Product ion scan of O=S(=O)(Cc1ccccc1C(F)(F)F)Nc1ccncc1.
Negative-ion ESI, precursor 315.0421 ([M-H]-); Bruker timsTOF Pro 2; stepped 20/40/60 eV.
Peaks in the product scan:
#m/z,abundance
91.030,7
92.038,80
145.027,3
156.000,38
315.042,100
